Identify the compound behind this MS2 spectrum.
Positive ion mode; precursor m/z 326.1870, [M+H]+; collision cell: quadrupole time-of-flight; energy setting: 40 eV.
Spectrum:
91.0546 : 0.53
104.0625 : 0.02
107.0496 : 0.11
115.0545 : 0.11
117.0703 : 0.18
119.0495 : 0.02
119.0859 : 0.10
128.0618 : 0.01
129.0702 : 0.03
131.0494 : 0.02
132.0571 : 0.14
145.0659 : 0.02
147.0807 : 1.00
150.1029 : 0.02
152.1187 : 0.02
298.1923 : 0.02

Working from [M+H]+: M = 326.1870 - 1.0073 = 325.1797 Da.
Within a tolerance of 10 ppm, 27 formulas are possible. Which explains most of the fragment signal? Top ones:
C16H24FN3O3 -1.4 ppm, 98%
C19H23N3O2 +2.1 ppm, 99%
C17H28NO3P -2.9 ppm, 97%
C12H20FN9O +6.9 ppm, 98%
C16H27N3O2S -8.2 ppm, 98%
Fragment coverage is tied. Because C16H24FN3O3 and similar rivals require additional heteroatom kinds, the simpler C19H23N3O2 is chosen (+2.1 ppm; RDBE 10).
Identify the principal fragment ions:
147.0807 C10H11O+, loss of C9H13N3O
132.0571 C7H6N3+, loss of C12H18O2
117.0703 C9H9+, loss of C10H15N3O2
115.0545 C9H7+, loss of C10H17N3O2
91.0546 C7H7+, loss of C12H17N3O2
Confirmed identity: 1-[1-(3-methoxyphenyl)cyclopropanecarbonyl]-3-(1H-pyrazol-5-yl)piperidine, C19H23N3O2, c1cc(C2CCCN(C(=O)C3(c4cccc(OC)c4)CC3)C2)[nH]n1
